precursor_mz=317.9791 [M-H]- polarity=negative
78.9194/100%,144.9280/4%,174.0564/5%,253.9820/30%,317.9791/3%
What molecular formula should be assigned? C11H11BrFNO4
Substructure-indicative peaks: 78.9194 = bromide
Structural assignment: O=C(c1occc1Br)N1CCC(CF)(C(=O)O)C1
MS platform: Bruker timsTOF Pro 2
Which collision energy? 20/40/60 eV combined
CCS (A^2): 162.9
